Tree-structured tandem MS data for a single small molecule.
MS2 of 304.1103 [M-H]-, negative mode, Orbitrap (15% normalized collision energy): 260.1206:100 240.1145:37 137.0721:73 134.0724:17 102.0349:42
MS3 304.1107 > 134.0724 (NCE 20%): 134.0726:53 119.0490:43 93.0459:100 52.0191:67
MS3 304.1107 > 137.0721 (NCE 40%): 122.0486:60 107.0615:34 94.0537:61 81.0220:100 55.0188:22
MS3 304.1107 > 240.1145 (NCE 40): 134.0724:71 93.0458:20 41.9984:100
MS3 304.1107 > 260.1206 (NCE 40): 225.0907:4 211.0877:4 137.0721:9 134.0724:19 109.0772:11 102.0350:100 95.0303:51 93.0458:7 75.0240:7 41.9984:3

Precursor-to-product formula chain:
C15H15FN3O3- -(C8H7FO3)-> C7H8N3-
C15H15FN3O3- -(C8H6FNO2)-> C7H9N2O-
C15H15FN3O3- -(CHFO2)-> C14H14N3O-
C15H15FN3O3- -(CO2)-> C14H15FN3O-
formula	C15H16FN3O3
smiles	Cc1nn(C)c(C)c1C(=O)NC(C(=O)O)c1ccccc1F
